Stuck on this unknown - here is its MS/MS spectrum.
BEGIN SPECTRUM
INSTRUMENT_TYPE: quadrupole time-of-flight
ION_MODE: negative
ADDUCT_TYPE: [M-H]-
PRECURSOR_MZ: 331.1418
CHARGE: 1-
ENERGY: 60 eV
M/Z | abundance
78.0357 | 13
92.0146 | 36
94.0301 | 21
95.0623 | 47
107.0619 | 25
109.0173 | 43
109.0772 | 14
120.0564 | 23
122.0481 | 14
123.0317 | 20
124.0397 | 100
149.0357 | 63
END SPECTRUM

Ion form [M-H]-; neutral M computed as 331.1418 + 1.0073 = 332.1491.
Only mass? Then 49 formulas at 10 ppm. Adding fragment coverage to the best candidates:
C13H21FN4O5 -1.6 ppm, 100%
C16H20N4O4 +1.9 ppm, 100%
C11H21ClN8O2 +4.4 ppm, 100%
C10H21N8O3P +5.0 ppm, 100%
C16H21ClN6 -7.7 ppm, 100%
Candidates C16H20N4O4 and C16H21ClN6 explain the spectrum equally; C16H20N4O4 is correct (+1.9 ppm, RDBE 9).
Product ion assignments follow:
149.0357 C7H5N2O2-, loss of C9H14N2O2
124.0397 C6H6NO2-, loss of C10H13N3O2
120.0564 C6H6N3-, loss of C10H13NO4
109.0772 C6H9N2-, loss of C10H10N2O4
107.0619 C6H7N2-, loss of C10H12N2O4
95.0623 C5H7N2-, loss of C11H12N2O4
94.0301 C5H4NO-, loss of C11H15N3O3
92.0146 C5H2NO-, loss of C11H17N3O3
78.0357 C5H4N-, loss of C11H15N3O4
Annotated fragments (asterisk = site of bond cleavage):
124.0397 *c1ccc(C(=O)OC)[nH]1
109.0772 *C(*)c1c(C)n[nH]c1C
107.0619 *C(*)c1c(C)n[nH]c1C
95.0623 *c1c(C)n[nH]c1C
It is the C16H20N4O4 compound drawn as COC(=O)c1ccc(C(=O)N2CCOCC2c2c(C)n[nH]c2C)[nH]1.
